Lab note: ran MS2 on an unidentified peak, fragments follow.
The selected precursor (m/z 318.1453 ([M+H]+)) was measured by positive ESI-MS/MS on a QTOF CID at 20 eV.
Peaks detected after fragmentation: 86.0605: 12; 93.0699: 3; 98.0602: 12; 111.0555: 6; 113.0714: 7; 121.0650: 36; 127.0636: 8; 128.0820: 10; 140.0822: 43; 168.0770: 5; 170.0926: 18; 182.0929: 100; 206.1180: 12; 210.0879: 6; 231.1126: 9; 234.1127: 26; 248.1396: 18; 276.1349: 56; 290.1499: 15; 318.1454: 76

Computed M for [M+H]+: 318.1453 - 1.0073 = 317.1380
Entry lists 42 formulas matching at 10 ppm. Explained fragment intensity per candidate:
C9H19N9O2S -0.7 ppm, 100%
C16H19N3O4 +1.5 ppm, 100%
C11H20ClN7O2 +4.2 ppm, 100%
Parsimony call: C16H19N3O4 (+1.5 ppm, RDBE 9) beats C9H19N9O2S, which covers the fragments equally but needs more heteroatom kinds.
Fragment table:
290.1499 C15H20N3O3+, loss of carbon monoxide (CO)
276.1349 C14H18N3O3+, loss of C2H2O
248.1396 C13H18N3O2+, loss of C3H2O2
234.1127 C13H16NO3+, loss of C3H4N2O
182.0929 C8H12N3O2+, loss of C8H8O2
170.0926 C7H12N3O2+, loss of C9H8O2
140.0822 C6H10N3O+, loss of C10H10O3
121.0650 C8H9O+, loss of C8H11N3O3
98.0602 C5H8NO+, loss of C11H12N2O3
Q: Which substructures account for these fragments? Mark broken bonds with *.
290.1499 *CN(CC(*)c1noc(C)n1)C(=O)COc1ccc(C)cc1
276.1349 *C(CN(*)C(=O)COc1ccc(C)cc1)c1noc(C)n1
234.1127 *C1CN(C(=O)COc2ccc(C)cc2)CCO1
170.0926 *N1CCOC(c2noc(C)n2)C1
The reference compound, O(CC(=O)N1CCOC(c2noc(C)n2)C1)c1ccc(C)cc1, has the formula C16H19N3O4.
